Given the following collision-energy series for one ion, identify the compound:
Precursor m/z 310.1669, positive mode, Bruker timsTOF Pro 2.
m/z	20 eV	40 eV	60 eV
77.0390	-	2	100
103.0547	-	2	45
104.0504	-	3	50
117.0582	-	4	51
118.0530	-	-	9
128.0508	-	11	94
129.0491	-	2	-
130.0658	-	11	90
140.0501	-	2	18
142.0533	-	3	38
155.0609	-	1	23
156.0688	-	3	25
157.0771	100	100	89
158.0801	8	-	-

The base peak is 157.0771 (C10H9N2+) when the collision energy is low and 77.0390 (C6H5+) when it is high.
adduct: [M+H]+
formula: C17H19N5O
smiles: OC1CC(NCc2cnn(-c3ccccc3)c2)C1n1cccn1
name: (1R,2R,3S)-3-{[(1-phenyl-1H-pyrazol-4-yl)methyl]amino}-2-(1H-pyrazol-1-yl)cyclobutan-1-ol
